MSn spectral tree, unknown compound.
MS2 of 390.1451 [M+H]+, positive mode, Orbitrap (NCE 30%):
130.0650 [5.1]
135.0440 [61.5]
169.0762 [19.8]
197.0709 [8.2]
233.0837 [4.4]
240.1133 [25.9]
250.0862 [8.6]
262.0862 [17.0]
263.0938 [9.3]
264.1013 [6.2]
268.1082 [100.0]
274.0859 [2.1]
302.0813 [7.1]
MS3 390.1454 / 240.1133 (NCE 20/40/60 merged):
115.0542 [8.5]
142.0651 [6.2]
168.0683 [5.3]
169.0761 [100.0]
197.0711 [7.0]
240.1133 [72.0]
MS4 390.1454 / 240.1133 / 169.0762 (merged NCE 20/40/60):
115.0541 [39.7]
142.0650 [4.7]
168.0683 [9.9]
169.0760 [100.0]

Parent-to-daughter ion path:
C22H20N3O4+, minus C8H6O3 gives C14H14N3O+, minus C3H5NO gives C11H9N2+
1. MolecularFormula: C22H19N3O4
2. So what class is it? Indoles and derivatives / Pyridoindoles
3. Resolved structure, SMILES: CN1CC(=O)N2C(Cc3c([nH]c4ccccc34)C2c2ccc3c(c2)OCO3)C1=O
4. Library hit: Tadalafil
